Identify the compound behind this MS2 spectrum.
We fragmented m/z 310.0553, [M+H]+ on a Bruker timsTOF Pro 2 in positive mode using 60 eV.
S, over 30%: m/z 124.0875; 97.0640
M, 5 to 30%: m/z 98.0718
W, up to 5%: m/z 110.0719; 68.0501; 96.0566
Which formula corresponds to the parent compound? C13H16BrN3O. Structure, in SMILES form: n1nc(C)n(CC)c1COc1ccc(Br)cc1C. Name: 3-[(4-bromo-2-methylphenoxy)methyl]-4-ethyl-5-methyl-4H-1,2,4-triazole.
